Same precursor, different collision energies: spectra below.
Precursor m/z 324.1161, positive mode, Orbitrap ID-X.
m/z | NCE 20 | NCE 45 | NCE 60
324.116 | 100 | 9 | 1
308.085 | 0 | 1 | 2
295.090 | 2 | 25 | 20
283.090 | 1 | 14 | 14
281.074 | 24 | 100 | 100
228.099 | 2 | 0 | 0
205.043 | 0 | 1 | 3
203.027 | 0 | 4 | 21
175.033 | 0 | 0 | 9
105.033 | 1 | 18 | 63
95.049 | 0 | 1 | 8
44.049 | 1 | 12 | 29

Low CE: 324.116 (C18H18N3OS+) most intense. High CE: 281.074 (C16H13N2OS+) most intense.
ADDUCT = [M+H]+
FRAGMENTS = 295.090 C17H15N2OS+; 283.090 C16H15N2OS+; 281.074 C16H13N2OS+; 203.027 C10H7N2OS+; 105.033 C7H5O+; 44.049 C2H6N+
FORMULA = C18H17N3OS
SMILES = CN1CCc2nc(SCC(=O)c3ccccc3)c(C#N)cc2C1
